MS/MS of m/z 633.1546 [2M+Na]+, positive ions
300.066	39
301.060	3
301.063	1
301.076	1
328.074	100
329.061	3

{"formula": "C12H9F2N7O", "instrument": "Bruker timsTOF Pro 2", "collision_energy": "stepped 20/40/60 eV", "ccs": "253.3"}
